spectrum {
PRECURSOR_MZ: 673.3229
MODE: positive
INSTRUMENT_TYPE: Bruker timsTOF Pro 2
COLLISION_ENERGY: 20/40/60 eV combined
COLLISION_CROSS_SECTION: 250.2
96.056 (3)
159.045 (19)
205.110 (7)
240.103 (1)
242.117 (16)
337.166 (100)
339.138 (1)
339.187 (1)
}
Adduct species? [2M+H]+. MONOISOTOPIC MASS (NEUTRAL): 336.1586. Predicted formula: C19H20N4O2. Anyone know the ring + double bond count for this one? 12. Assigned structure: C1CN(C(=O)c2cc3cccc(C)c3o2)CCC1Nc1cccnn1. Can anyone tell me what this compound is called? N-[1-(7-methyl-1-benzofuran-2-carbonyl)piperidin-4-yl]pyridazin-3-amine.
